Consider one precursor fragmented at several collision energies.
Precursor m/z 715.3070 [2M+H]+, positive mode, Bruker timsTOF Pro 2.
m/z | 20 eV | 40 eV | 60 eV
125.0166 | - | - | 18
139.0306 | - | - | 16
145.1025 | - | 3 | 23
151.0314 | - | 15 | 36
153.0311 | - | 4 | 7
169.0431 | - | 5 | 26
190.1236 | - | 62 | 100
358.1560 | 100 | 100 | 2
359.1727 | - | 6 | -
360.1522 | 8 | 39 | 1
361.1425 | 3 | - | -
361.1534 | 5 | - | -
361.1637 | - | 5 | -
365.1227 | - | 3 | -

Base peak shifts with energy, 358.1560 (C21H25ClNO2+) first, then 190.1236 (C12H16NO+) at the top of the ramp.
{"formula": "C21H24ClNO2", "smiles": "O=C(NC(CCO)c1ccc(Cl)cc1)C1C2C3CC4C5C3CC2C5C41"}
